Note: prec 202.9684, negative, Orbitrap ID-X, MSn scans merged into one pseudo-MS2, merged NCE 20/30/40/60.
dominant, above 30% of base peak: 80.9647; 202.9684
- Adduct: [M-H]-
- Molecular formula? C3H8O6S2
- Product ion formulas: 80.9647 HO3S-
- Double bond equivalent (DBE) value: 0
- Based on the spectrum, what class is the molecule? Organic acids and derivatives > Organic sulfonic acids and derivatives > Organosulfonic acids and derivatives
- Output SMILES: OS(=O)(=O)CCCS(=O)(=O)O
- What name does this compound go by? Eprodisate
